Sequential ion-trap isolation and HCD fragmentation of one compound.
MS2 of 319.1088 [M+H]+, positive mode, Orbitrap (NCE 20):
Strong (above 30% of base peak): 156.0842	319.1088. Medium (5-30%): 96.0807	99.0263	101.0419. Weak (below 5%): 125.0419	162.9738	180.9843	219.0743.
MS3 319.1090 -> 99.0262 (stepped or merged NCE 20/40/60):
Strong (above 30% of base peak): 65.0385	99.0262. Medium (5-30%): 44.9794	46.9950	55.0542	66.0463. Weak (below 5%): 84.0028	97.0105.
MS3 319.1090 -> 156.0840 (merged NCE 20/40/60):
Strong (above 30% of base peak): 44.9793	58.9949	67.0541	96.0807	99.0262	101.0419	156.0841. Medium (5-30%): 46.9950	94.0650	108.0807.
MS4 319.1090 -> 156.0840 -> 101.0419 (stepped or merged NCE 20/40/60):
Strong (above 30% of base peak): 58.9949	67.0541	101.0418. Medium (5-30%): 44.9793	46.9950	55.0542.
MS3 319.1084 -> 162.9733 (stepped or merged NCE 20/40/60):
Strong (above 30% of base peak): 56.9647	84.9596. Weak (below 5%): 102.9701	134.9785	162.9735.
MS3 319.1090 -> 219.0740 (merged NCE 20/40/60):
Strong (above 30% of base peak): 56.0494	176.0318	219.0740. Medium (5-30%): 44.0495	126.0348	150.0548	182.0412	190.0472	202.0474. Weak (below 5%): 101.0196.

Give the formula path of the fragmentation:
C14H18F3N2OS+ -(C9H11F3N2O)-> C5H7S+
C14H18F3N2OS+ -(C6H4F3NO)-> C8H14NS+ -(C3H5N)-> C5H9S+
C14H18F3N2OS+ -(C5H8S)-> C9H10F3N2O+
{"formula": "C14H17F3N2OS", "smiles": "FC(F)(F)c1cc(OC2CN(C3CCSCC3)C2)ccn1"}
